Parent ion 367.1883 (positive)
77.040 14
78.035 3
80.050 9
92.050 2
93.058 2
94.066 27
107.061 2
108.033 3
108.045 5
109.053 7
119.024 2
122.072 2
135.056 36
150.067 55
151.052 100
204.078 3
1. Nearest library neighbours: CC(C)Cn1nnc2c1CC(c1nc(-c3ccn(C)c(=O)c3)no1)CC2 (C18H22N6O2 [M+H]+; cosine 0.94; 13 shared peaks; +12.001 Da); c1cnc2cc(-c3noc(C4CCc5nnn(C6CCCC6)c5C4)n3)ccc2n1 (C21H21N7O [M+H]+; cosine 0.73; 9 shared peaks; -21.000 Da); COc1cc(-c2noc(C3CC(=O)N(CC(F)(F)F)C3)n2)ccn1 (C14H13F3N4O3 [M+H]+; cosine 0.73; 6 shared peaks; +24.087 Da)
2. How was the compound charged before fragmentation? [M+H]+
3. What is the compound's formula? C19H22N6O2
4. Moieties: pyridine
5. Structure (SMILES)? Cn1ccc(-c2noc(C3CCc4nnn(C5CCCC5)c4C3)n2)cc1=O
6. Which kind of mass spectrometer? Bruker timsTOF Pro 2
7. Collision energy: 60 eV
8. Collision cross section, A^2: 190.4
